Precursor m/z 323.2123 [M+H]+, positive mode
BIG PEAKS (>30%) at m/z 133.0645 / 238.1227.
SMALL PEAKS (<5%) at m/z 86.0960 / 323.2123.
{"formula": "C21H26N2O", "fragments": "238.1227 C16H16NO+, 133.0645 C9H9O+", "smiles": "C(=O)(Nc1ccc(CN2CCCCC2)cc1)c1ccc(C)c(C)c1", "instrument": "Orbitrap ID-X", "collision_energy": "20% (normalized)"}
